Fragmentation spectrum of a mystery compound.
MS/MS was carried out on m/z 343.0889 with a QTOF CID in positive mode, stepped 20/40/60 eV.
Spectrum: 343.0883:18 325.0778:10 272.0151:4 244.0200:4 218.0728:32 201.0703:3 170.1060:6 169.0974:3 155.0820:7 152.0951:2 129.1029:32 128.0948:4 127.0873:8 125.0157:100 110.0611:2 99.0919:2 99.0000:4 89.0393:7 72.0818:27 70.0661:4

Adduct [M+H]+ -> M = 343.0889 - 1.0073 = 342.0816 Da
104 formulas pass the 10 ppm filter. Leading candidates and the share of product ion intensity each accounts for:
C13H13ClF2N6O +2.6 ppm, 98%
C12H13F2N6O2P +3.1 ppm, 100%
C15H19ClN2O3S +3.3 ppm, 100%
C14H19N2O4PS +3.8 ppm, 100%
Fragment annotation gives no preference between C15H19ClN2O3S and C12H13F2N6O2P; C15H19ClN2O3S is the formula (+3.3 ppm, RDBE 7).
Interpretation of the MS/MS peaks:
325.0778 C15H18ClN2O2S+, loss of water (H2O)
129.1029 C6H13N2O+, loss of C9H7ClO2S
127.0873 C6H11N2O+, loss of C9H9ClO2S
125.0157 C7H6Cl+, loss of C8H14N2O3S; chlorobenzyl
72.0818 C4H10N+, loss of C11H10ClNO3S
What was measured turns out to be O=C(CS(=O)Cc1ccccc1Cl)NCC(=O)N1CCCC1, i.e. C15H19ClN2O3S.
